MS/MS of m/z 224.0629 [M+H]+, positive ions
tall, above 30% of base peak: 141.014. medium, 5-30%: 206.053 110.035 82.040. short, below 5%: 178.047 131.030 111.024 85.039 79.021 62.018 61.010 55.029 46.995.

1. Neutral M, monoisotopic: 223.0557
2. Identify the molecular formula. C10H7F2N3O
3. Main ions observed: 206.053 C10H6F2N3+; 141.014 C7H3F2O+; 110.035 C4H4N3O+
4. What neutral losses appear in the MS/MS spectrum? H2O (water) to 206.053
5. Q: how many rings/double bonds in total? 8
6. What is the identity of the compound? CRAC intermediate 1
7. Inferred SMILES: O=C(Nc1ccn[nH]1)c1c(F)cccc1F
8. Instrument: Orbitrap ID-X
9. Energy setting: NCE 60%
